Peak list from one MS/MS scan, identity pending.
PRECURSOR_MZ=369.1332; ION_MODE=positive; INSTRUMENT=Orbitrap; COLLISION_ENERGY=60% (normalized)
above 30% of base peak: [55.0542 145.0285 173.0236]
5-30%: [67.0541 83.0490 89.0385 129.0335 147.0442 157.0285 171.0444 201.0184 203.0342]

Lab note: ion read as [M+H-H2O]+, so M = 369.1332 + 17.0033 = 386.1365 Da.
With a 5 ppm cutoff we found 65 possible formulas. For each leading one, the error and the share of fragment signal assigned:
C21H22O7 -0.2 ppm, 100%
C19H24F2O4S +0.4 ppm, 100%
C14H22N6O5S -1.9 ppm, 100%
C15H23N4O6P +2.5 ppm, 100%
C18H23FO8 -3.1 ppm, 97%
Fragment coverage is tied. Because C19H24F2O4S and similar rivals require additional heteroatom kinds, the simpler C21H22O7 is chosen (-0.2 ppm; RDBE 11).
Subformula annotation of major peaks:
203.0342 C11H7O4+, loss of C10H14O2
201.0184 C11H5O4+, loss of C10H16O2
173.0236 C10H5O3+, loss of C11H16O3
171.0444 C11H7O2+, loss of C10H14O4
157.0285 C10H5O2+, loss of C11H16O4
83.0490 C5H7O+, loss of C16H14O5
67.0541 C5H7+, loss of C16H14O6
55.0542 C4H7+, loss of C17H14O6
The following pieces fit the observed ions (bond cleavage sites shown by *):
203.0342 *Oc1c2occc2cc2ccc(=O)oc12
201.0184 *Oc1c2occc2cc2ccc(=O)oc12
83.0490 *C(=O)C(C)=CC
55.0542 *C(C)=CC
Annotated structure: [3-hydroxy-2-methyl-4-(7-oxofuro[3,2-g]chromen-9-yl)oxybutan-2-yl] (Z)-2-methylbut-2-enoate (C21H22O7), CC=C(C)C(=O)OC(C)(C)C(O)COc1c2occc2cc2ccc(=O)oc12
Into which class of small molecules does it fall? Phenylpropanoids and polyketides > Coumarins and derivatives > Furanocoumarins
